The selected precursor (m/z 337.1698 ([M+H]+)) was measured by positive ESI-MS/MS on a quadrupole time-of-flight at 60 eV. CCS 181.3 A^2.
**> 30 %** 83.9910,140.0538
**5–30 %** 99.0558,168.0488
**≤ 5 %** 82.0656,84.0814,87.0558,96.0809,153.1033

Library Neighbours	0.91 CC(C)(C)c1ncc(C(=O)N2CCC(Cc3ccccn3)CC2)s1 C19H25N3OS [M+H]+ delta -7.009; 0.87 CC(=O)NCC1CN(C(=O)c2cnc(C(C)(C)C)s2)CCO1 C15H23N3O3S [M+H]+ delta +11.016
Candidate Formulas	C16H30ClO3P (+1.2 ppm), C16H24N4O2S (+1.6 ppm), C12H24N4O7 (-5.9 ppm), C18H25ClN2O2 (+6.2 ppm), C10H24ClF3N6O (-8.0 ppm); 43 CHNOPSFCl formulas within 10 ppm
Formula	C16H24N4O2S
Precursor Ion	C16H25N4O2S+
Fragments	168.0488 C8H10NOS+, 153.1033 C8H13N2O+, 140.0538 C7H10NS+, 99.0558 C4H7N2O+, 83.9910 C3H2NS+
Diagnostic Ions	84.0814 = tetrahydropyridinium (piperidine type)
Smiles	CC(C)(C)c1ncc(C(=O)N2CCCC(N3CCNC3=O)C2)s1
